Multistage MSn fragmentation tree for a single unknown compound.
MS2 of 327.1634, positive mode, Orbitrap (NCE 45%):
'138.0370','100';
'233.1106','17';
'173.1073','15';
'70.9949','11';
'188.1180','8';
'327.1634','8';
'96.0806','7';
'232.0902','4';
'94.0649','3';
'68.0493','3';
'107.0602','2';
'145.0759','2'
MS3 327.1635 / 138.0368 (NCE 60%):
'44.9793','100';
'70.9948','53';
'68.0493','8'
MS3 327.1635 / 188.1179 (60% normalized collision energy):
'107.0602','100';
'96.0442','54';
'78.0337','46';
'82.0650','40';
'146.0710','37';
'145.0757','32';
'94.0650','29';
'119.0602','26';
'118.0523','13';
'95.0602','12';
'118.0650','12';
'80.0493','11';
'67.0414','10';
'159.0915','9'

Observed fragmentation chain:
C18H23N4S+, minus C11H15N3 gives C7H8NS+
C18H23N4S+, minus C7H9NS gives C11H14N3+
{"adduct": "[M+H]+", "formula": "C18H22N4S", "name": "2-{1-[(2-cyclopropyl-1,3-thiazol-4-yl)methyl]-octahydropyrrolo[2,3-c]pyrrol-5-yl}pyridine", "smiles": "c1ccc(N2CC3CCN(Cc4csc(C5CC5)n4)C3C2)nc1"}
